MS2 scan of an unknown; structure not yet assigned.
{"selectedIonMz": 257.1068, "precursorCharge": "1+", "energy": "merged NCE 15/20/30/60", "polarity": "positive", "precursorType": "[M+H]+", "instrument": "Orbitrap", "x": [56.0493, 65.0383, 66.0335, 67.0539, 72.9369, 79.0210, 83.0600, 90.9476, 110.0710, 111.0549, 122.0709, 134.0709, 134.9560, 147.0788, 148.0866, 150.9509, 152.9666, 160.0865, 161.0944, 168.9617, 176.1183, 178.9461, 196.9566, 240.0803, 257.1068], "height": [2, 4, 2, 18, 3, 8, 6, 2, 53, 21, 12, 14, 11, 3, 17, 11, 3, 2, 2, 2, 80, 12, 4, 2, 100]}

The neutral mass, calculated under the [M+H]+ assumption, is 257.1068 - 1.0073 = 256.0995 Da.
For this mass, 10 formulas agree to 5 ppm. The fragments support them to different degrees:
C8H10F2N8 -0.5 ppm, 47%
C10H16N4O2S +0.5 ppm, 56%
C10H13F5N2 -1.4 ppm, 12%
C18H12N2 -2.0 ppm, 12%
Final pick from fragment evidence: C10H16N4O2S, at +0.5 ppm, RDBE 5.
Product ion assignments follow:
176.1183 C10H14N3+, loss of H3NO2S
148.0866 C8H10N3+, loss of C2H7NO2S
134.0709 C7H8N3+, loss of C3H9NO2S
110.0710 C5H8N3+, loss of C5H9NO2S
67.0539 C5H7+, loss of C5H10N4O2S
These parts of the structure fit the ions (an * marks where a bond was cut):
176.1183 *C1(CNc2ncc(C)cn2)CCC1
110.0710 *Nc1ncc(C)cn1
67.0539 *CC1(*)CCC1
Best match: Cc1cnc(NCC2(S(N)(=O)=O)CCC2)nc1 [C10H16N4O2S]
